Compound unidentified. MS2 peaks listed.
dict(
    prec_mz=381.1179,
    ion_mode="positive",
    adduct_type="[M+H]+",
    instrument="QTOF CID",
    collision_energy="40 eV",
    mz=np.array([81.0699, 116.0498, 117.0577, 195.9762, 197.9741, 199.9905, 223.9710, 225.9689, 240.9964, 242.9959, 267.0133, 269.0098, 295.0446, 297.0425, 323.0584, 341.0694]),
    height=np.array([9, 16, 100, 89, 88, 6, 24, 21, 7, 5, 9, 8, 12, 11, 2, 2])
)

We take [M+H]+, so the intact neutral weighs 381.1179 - 1.0073 = 380.1106 Da.
Elemental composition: C18H25BrN2O2, +1.8 ppm, RDBE 7.
Working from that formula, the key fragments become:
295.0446 C13H16BrN2O+, loss of C5H10O
267.0133 C11H12BrN2O+, loss of C7H14O
223.9710 C9H7BrNO+, loss of C9H19NO
195.9762 C8H7BrN+, loss of C10H19NO2
117.0577 C8H7N+, loss of C10H19BrNO2
116.0498 C8H6N+, loss of C10H20BrNO2
81.0699 C6H9+, loss of C12H17BrN2O2
Spectrum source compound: CC(C)OC1CC(NC(=O)C2(c3cncc(Br)c3)CC2)C1(C)C, C18H25BrN2O2.
